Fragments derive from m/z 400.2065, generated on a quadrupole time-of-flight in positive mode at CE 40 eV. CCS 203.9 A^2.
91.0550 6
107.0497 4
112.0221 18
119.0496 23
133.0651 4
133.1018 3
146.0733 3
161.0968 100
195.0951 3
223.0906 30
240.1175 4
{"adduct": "[M+H]+", "formula": "C22H29N3O2S", "smiles": "Cc1nc(CN2CCC(C(=O)NC3CC(C)(C)Oc4ccccc43)CC2)cs1"}
